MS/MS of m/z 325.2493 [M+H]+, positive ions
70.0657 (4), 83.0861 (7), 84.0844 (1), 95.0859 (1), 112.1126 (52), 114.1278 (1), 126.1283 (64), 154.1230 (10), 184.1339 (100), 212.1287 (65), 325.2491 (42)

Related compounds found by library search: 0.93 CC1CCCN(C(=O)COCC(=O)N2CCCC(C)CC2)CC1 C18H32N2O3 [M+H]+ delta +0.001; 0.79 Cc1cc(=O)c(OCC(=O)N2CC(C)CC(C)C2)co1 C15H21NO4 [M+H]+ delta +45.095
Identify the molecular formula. C18H32N2O3
Fragment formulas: 212.1287 C11H18NO3+; 184.1339 C10H18NO2+; 154.1230 C9H16NO+; 126.1283 C8H16N+; 112.1126 C7H14N+; 83.0861 C6H11+; 70.0657 C4H8N+
Detected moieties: amide; piperidine
Please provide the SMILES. CC1CC(C)CN(C(=O)COCC(=O)N2CC(C)CC(C)C2)C1
Which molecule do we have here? 1-(3,5-dimethylpiperidin-1-yl)-2-[2-(3,5-dimethylpiperidin-1-yl)-2-oxoethoxy]ethan-1-one
Instrument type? Bruker timsTOF Pro 2
Energy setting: stepped 20/40/60 eV
Collision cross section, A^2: 185.6
